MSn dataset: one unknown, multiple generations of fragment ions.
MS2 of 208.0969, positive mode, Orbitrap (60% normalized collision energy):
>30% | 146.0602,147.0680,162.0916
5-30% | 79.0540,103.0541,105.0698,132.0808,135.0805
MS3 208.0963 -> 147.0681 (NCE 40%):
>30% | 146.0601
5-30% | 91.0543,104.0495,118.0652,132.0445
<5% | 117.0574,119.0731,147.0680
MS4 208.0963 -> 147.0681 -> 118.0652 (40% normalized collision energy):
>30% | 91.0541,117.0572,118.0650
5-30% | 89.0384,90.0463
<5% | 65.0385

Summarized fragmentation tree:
C11H14NO3+ -(C2H5O2)-> C9H9NO+ -(CHO)-> C8H8N+
ADDUCT	[M+H]+
FORMULA	C11H13NO3
SMILES	COc1cccc2c1CCNC2C(=O)O
